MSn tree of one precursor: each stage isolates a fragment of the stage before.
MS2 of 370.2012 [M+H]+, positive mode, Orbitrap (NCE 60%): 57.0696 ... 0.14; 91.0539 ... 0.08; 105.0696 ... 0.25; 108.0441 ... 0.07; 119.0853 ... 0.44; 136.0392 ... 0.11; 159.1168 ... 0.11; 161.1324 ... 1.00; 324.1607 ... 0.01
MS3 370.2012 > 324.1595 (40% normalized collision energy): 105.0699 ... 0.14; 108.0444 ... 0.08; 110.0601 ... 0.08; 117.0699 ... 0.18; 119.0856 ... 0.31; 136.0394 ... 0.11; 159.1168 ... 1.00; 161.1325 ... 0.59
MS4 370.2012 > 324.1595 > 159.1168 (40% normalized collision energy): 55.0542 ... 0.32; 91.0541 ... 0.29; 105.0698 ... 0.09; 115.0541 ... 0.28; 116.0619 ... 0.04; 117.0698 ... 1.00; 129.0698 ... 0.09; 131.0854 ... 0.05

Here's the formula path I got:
C22H28NO4+ -(C2H6O)-> C20H22NO3+ -(C8H7NO3)-> C12H15+
Formula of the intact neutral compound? C22H27NO4
Structure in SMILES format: CCOC(=O)c1cc(NC(=O)C(C)c2ccc(CC(C)C)cc2)ccc1O
